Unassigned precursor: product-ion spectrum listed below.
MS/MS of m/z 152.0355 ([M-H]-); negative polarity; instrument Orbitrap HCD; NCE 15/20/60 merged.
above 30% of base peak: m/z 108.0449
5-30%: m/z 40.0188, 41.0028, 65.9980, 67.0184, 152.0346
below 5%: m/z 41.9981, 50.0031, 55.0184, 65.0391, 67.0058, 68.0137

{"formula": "C7H7NO3", "smiles": "O=C(O)c1cnoc1C1CC1"}
